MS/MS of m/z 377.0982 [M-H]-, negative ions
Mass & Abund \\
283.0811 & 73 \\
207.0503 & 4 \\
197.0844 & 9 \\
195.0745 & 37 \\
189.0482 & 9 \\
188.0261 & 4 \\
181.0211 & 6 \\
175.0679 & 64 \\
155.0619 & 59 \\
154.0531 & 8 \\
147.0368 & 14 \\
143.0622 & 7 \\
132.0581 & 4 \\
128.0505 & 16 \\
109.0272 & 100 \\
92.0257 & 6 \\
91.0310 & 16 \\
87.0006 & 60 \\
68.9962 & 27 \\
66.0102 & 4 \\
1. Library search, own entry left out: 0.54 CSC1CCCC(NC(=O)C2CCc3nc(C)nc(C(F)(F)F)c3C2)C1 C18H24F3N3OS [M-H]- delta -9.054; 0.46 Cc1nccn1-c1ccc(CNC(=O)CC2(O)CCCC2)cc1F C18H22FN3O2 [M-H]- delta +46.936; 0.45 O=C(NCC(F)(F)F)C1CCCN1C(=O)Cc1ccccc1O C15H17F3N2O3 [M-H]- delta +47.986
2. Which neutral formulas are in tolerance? C16H13F3N6O2 (+0.7 ppm), C11H14ClF3N10 (+3.0 ppm), C19H12F2N6O (+3.7 ppm); 151 CHNOPSFCl formulas within 10 ppm
3. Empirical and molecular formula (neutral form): C16H13F3N6O2
4. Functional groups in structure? pyridine, pyrrolidine, pyrimidine, trifluoromethyl
5. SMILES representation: Oc1cc(-c2noc(C3(C(F)(F)F)CCN(c4ccccn4)C3)n2)ncn1
6. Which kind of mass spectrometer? Bruker timsTOF Pro 2
7. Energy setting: 60 eV
8. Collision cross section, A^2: 193.2
